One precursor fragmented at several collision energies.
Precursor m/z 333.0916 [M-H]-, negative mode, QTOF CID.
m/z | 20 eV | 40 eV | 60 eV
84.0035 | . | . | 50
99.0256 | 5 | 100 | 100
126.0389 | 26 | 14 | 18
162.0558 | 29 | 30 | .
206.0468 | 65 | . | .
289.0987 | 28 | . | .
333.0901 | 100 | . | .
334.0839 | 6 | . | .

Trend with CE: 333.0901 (C16H17N2O4S-) dominant early, 99.0256 (C8H3-) dominant late.
Give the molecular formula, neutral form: C16H18N2O4S
2D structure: COCc1cc(NC(=O)c2scnc2C(C)C)cc(C(=O)O)c1
Which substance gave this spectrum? 3-(methoxymethyl)-5-[4-(propan-2-yl)-1,3-thiazole-5-amido]benzoic acid
